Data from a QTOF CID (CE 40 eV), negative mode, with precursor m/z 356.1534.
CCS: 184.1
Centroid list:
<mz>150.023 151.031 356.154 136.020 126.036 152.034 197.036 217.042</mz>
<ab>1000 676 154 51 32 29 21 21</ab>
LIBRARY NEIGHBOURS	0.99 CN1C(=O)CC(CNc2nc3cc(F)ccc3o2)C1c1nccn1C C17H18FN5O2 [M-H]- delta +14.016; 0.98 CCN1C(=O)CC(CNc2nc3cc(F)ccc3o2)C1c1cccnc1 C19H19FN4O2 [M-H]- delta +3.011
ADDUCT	[M-H]-
FORMULA	C18H20FN5O2
FRAGMENTS	151.031 C7H4FN2O-
RDBE	11
SMILES	CCN1C(=O)CC(CNc2nc3cc(F)ccc3o2)C1c1nccn1C
